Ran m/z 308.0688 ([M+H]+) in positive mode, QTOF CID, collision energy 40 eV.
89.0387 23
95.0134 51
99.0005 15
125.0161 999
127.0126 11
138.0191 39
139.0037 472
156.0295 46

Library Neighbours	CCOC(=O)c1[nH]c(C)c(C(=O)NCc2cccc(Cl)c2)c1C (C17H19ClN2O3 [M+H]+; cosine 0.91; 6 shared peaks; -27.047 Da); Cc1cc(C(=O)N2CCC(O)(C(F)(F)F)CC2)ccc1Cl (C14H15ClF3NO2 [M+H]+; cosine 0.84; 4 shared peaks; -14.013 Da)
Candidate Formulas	C8H13F4N3O3S (+0.5 ppm), C15H14ClNO4 (+1.3 ppm), C13H16ClF2NOS (+2.0 ppm), C13H19ClFNS2 (-5.3 ppm), C9H19Cl2NO6 (+8.4 ppm); 64 CHNOPSFCl formulas within 10 ppm
Formula	C15H14ClNO4
Fragments	139.0037 C6H3O4+; 125.0161 C7H6Cl+; 95.0134 C5H3O2+
Groups	carboxylic acid, amide, benzene ring, furan, aryl chloride
Smiles	O=C(O)c1ccc(C(=O)NCCCc2ccccc2Cl)o1
Name	5-{[3-(2-chlorophenyl)propyl]carbamoyl}furan-2-carboxylic acid
